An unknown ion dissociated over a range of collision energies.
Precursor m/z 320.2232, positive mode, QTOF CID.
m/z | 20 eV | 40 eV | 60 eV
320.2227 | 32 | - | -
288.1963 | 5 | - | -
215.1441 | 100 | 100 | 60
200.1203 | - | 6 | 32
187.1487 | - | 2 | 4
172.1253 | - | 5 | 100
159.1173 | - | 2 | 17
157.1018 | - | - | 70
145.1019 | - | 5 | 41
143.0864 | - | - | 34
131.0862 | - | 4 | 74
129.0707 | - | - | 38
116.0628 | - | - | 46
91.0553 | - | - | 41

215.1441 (C15H19O+) is most intense at low collision energy but is overtaken by 172.1253 (C13H16+) at high collision energy.
- Which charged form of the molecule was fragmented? [M+H]+
- Major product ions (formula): 215.1441 C15H19O+, 200.1203 C14H16O+, 172.1253 C13H16+, 159.1173 C12H15+, 157.1018 C12H13+, 145.1019 C11H13+, 143.0864 C11H11+, 131.0862 C10H11+
- Give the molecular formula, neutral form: C19H29NO3
- Tentative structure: COCC(O)CNC(=O)c1ccc2c(c1)C(C)(C)CCC2(C)C
